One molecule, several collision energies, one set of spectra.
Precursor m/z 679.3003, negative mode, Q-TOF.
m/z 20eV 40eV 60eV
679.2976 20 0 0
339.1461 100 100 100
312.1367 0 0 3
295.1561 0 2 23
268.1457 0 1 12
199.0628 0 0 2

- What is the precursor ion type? [2M-H]-
- Write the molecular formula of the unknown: C18H20N4O3
- Assigned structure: O=C(O)C12CCC(C(=O)NCc3cccc(-n4cncn4)c3)(CC1)C2
